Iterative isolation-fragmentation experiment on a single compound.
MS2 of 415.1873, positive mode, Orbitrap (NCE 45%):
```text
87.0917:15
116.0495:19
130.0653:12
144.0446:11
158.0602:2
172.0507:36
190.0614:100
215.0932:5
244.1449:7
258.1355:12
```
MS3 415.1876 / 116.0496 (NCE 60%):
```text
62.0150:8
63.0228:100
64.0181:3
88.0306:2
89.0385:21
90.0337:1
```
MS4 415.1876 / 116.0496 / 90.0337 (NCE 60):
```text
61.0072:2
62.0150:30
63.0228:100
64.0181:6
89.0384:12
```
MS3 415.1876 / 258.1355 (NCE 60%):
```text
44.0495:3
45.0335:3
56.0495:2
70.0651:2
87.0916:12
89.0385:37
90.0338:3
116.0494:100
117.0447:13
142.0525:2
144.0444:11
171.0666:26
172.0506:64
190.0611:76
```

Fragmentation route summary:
C23H23N6O2+, minus C15H17N5O2 gives C8H6N+, minus C2H2 gives C6H4N+
C23H23N6O2+, minus C10H7NO gives C13H16N5O+
ADDUCT	[M+H]+
FORMULA	C23H22N6O2
SMILES	C1CN(C(=O)Cc2c[nH]c3ccccc23)CCN1C(=O)c1cc(-c2ccncc2)n[nH]1
NAME	2-(1H-INDOL-3-YL)-1-{4-[5-(PYRIDIN-4-YL)-1H-PYRAZOLE-3-CARBONYL]PIPERAZIN-1-YL}ETHAN-1-ONE
